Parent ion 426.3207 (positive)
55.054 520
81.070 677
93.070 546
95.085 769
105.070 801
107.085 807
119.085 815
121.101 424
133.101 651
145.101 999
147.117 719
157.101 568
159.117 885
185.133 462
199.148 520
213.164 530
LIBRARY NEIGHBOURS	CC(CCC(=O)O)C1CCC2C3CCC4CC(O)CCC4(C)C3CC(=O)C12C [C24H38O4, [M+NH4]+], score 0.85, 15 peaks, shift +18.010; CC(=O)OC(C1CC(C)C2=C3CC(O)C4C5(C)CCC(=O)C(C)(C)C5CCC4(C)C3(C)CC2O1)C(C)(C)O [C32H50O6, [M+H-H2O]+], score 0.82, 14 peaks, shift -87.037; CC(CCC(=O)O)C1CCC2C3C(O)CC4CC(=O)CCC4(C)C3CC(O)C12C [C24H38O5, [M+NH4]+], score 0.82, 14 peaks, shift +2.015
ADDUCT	[M+NH4]+
NEUTRAL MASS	408.2876
CANDIDATE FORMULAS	C22H42F2O2S (-1.2 ppm), C25H41FOS (+1.6 ppm), C24H40O5 (-1.7 ppm), C15H34F2N10O (-4.0 ppm), C25H36N4O (-5.0 ppm); 16 CHNOPSFCl formulas within 5 ppm
FORMULA	C24H40O5
PRECURSOR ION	C24H44NO5+
CLASS	Lipids and lipid-like molecules > Steroids and steroid derivatives > Bile acids, alcohols and derivatives
NP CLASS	Terpenoids > Steroids > Cholane steroids
SMILES	CC(CCC(=O)O)C1CCC2C3C(O)CC4CC(O)CCC4(C)C3CC(O)C12C
REPORTED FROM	Homo sapiens, Caenorhabditis elegans
INSTRUMENT	Orbitrap ID-X
COLLISION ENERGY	60% (normalized)
